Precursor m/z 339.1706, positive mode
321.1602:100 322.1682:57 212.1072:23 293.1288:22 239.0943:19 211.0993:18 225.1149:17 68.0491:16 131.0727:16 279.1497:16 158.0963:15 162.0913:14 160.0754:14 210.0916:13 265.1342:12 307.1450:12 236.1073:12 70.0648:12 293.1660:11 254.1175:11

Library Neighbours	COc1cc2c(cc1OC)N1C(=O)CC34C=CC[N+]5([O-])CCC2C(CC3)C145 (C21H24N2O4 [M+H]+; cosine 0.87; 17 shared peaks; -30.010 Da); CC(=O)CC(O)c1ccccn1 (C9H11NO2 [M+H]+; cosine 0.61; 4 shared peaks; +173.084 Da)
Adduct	[M+H]+
Candidate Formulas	C20H22N2O3 (+0.8 ppm), C13H22N8OS (-1.2 ppm), C15H25F3N2OS (-1.9 ppm), C17H23FN2O4 (-2.5 ppm), C16H26F3O2P (+3.2 ppm); 23 CHNOPSFCl formulas within 5 ppm
Formula	C20H22N2O3
Class	Organoheterocyclic compounds / Quinolizines
Smiles	COc1ccc2c(c1)N1C(=O)CC34C=CC[N+]5([O-])CCC2C(CC3)C145
Instrument	Orbitrap ID-X
Collision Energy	NCE 60
